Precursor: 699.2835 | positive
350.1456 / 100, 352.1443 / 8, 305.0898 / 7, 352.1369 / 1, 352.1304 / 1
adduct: [2M+H]+
neutral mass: 349.1373
formula: C16H20FN5OS
instrument: Bruker timsTOF Pro 2
collision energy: 40 eV
ccs: 256.9
